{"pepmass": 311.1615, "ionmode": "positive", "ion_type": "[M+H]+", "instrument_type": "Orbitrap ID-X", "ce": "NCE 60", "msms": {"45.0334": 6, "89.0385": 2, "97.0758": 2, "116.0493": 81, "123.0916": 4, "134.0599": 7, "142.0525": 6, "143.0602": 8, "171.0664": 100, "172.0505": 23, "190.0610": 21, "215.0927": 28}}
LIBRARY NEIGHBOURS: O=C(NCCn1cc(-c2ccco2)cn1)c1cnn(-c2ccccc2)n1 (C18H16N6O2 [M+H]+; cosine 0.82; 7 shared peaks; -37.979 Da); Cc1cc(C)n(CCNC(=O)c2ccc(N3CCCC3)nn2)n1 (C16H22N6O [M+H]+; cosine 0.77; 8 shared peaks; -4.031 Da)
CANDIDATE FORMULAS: C16H18N6O (0.0 ppm), C15H28ClFOS (+2.8 ppm), C14H28FO2PS (+3.4 ppm); 17 CHNOPSFCl formulas within 5 ppm
FORMULA: C16H18N6O
RDBE: 11
GROUPS: amide, pyridine, pyrazole
SMILES: Cc1cc(C)n(CCNC(=O)c2cc(-c3ccccn3)n[nH]2)n1
